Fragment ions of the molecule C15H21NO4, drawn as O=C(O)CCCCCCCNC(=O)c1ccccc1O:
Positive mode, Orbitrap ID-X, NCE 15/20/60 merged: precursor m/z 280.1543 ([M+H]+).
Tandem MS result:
55.0541 : 17 <C4H7+> | 65.0385 : 7 <C5H5+> | 121.0284 : 100 <C7H5O2+> | 124.1121 : 4 <C8H14N+> | 142.1227 : 59 <C8H16NO+> | 160.1333 : 23 <C8H18NO2+> | 262.1438 : 36 <C15H20NO3+> | 280.1547 : 5 <C15H22NO4+>
